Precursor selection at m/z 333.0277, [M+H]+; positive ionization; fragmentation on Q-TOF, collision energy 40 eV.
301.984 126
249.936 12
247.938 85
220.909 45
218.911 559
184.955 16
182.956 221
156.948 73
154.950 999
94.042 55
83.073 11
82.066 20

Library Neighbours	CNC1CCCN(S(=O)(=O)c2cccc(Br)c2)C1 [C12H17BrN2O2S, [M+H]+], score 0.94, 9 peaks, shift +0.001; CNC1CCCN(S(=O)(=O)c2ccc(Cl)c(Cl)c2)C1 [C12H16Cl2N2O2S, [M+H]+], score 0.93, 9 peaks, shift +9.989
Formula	C12H17BrN2O2S
Neutral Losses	CH5N (methylamine) to 301.984
Rdbe	5
Smiles	CNC1CCCN(S(=O)(=O)c2ccccc2Br)C1
Name	1-(2-bromobenzenesulfonyl)-N-methylpiperidin-3-amine
